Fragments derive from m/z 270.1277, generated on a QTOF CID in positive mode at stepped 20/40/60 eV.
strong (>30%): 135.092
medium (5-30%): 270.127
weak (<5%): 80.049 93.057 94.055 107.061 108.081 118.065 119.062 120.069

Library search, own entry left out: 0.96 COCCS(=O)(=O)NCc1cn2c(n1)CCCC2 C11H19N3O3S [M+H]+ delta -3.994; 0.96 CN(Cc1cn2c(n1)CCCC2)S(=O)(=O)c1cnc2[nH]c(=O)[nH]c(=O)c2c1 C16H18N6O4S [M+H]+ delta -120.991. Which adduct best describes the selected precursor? [M+H]+. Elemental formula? C12H19N3O2S. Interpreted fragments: 135.092 C8H11N2+; 120.069 C7H8N2+; 107.061 C6H7N2+. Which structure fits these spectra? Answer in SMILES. CN(Cc1cn2c(n1)CCCC2)S(=O)(=O)C1CC1.
